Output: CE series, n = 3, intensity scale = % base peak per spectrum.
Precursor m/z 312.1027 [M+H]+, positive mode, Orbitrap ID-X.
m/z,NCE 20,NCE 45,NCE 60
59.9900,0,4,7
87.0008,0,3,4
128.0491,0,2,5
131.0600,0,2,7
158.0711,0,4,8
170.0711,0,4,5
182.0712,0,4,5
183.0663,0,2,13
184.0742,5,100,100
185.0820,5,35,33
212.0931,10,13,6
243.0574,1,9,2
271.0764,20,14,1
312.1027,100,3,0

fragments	271.0764 C12H11N6S+
formula	C14H13N7S
smiles	CC1=Nn2c(nnc2-c2cnn(-c3ccccc3)c2N)SC1
name	4-(6-methyl-7H-[1,2,4]triazolo[3,4-b][1,3,4]thiadiazin-3-yl)-1-phenyl-1H-pyrazol-5-ylamine
